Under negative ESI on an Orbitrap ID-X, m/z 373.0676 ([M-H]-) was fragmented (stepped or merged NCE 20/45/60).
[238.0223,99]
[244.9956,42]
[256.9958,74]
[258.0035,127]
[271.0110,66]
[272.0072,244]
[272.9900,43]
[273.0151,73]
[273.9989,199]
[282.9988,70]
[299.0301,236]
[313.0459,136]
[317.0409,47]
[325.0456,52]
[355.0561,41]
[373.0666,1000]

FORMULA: C15H14ClF3N4O2
FRAGMENTS: 313.0459 C13H9ClF3N4-; 299.0301 C12H7ClF3N4-; 282.9988 C11H3ClF3N4-; 273.0151 C10H5ClF3N4-; 258.0035 C10H4ClF3N3-
SMILES: Cc1[nH]c2c(N3CCOC(CO)C3)c(C#N)c(C(F)(F)F)nc2c1Cl
